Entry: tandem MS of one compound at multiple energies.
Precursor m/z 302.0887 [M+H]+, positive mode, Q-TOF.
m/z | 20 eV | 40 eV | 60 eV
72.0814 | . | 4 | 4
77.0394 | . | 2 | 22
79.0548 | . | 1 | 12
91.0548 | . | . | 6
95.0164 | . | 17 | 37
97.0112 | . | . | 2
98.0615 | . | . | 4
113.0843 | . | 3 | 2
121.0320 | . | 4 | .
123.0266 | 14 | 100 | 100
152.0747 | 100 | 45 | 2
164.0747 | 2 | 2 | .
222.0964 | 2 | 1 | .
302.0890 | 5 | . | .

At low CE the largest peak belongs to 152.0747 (C5H14NO2S+); by high CE, 123.0266 (C7H7S+) is largest.
1. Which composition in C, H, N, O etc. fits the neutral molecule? C13H19NO3S2
2. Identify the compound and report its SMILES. CC(CS(C)(=O)=O)N(C)C(=O)CSc1ccccc1
